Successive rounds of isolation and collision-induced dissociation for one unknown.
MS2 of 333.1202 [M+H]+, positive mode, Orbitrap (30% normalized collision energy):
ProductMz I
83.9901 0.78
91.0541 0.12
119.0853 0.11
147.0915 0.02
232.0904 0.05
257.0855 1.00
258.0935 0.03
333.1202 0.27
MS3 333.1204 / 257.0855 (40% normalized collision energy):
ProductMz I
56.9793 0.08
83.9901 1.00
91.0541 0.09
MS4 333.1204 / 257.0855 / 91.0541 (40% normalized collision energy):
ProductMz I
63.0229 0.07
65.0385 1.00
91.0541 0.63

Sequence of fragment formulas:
C16H21N4S2+, minus C3H8S gives C13H13N4S+, minus C6H6N4S gives C7H7+
1. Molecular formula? C16H20N4S2
2. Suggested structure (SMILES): CCCSCc1nnc2sc(C(CC)c3ccccc3)nn12
